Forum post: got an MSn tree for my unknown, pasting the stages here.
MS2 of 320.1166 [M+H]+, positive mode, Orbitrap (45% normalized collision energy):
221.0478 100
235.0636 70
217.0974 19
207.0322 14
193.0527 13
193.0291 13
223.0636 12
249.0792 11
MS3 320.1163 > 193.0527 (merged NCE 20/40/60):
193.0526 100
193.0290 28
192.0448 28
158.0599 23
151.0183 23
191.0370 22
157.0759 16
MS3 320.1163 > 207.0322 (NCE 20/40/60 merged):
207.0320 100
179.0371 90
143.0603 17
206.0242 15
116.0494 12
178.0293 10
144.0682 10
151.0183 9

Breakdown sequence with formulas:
C16H19ClN3O2+ -(C6H9NO2)-> C10H10ClN2+
C16H19ClN3O2+ -(C6H11NO)-> C10H8ClN2O+
{"formula": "C16H18ClN3O2", "smiles": "COc1ccc2ncc(Cl)c(N(C)CC(=O)NC3CC3)c2c1"}
